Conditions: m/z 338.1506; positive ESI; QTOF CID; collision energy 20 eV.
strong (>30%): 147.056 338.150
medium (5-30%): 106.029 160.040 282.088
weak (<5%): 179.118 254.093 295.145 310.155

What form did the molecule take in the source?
[M+H]+
Q: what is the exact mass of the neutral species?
337.1426
Formula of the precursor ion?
C19H20N3O3+
State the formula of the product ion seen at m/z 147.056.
C8H7N2O+
Determine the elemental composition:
C19H19N3O3
Which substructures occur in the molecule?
amide; phenol; benzene ring; pyridine
Name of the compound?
N-(5-tert-butyl-2-hydroxyphenyl)-5-(pyridin-3-yl)-1,2-oxazole-3-carboxamide
Proposed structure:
CC(C)(C)c1ccc(O)c(NC(=O)c2cc(-c3cccnc3)on2)c1
